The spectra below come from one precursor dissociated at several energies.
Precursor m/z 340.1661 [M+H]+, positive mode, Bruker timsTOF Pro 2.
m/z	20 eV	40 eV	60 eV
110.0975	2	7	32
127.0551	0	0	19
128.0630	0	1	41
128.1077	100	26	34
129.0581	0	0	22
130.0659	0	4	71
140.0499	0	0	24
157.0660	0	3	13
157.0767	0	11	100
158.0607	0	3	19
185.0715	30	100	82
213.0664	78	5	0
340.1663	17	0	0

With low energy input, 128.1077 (C7H14NO+) is the prominent product ion; with high energy input, 157.0767 (C10H9N2+) is.
1. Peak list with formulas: 213.0664 C12H9N2O2+, 185.0715 C11H9N2O+, 157.0767 C10H9N2+, 130.0659 C9H8N+, 128.1077 C7H14NO+, 110.0975 C7H12N+
2. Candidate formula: C19H21N3O3
3. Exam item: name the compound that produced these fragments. 2-(2-{4-hydroxy-octahydrocyclopenta[c]pyrrol-2-yl}-2-oxoethyl)-6-phenyl-2,3-dihydropyridazin-3-one
4. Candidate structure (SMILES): O=C(Cn1nc(-c2ccccc2)ccc1=O)N1CC2CCC(O)C2C1
